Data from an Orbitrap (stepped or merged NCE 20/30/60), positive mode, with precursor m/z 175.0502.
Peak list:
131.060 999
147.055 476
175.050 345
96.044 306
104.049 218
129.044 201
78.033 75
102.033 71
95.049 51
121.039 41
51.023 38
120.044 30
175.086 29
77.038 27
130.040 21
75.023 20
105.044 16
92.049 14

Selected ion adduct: [M+H]+. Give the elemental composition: C9H6N2O2. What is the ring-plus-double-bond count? 8. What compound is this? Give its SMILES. O=C(O)c1ccc2cnccc2n1. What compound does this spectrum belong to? 1,6-Naphthyridine-2-carboxylic acid.
